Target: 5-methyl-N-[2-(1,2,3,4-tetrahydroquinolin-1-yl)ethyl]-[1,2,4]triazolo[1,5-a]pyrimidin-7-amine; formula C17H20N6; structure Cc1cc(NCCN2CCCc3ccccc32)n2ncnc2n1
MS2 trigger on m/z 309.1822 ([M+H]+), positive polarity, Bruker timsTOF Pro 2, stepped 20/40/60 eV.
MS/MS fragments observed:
peak 91.0544 / 132 [C7H7+], peak 105.0702 / 42 [C8H9+], peak 109.0509 / 38, peak 115.0545 / 46 [C9H7+], peak 117.0576 / 177 [C8H7N+], peak 130.0656 / 88 [C9H8N+], peak 131.0729 / 52 [C9H9N+], peak 132.0814 / 999 [C9H10N+], peak 144.0812 / 47 [C10H10N+], peak 160.1130 / 620 [C11H14N+],
peak 176.0935 / 54 [C8H10N5+], peak 309.1831 / 492 [C17H21N6+]
Ion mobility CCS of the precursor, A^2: 167.1
